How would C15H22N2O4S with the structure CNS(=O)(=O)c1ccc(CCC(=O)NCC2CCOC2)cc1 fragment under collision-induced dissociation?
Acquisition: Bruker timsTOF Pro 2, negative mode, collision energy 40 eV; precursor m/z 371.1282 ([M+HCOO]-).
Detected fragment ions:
high [over 30%]: 325.1228
mid [5 to 30%]: 93.9969 142.0877 167.0166 170.0272 196.0435 224.0375 241.0644
low [up to 5%]: 112.0768 132.0800 134.0981 167.0223 198.0621 241.0684 241.0745
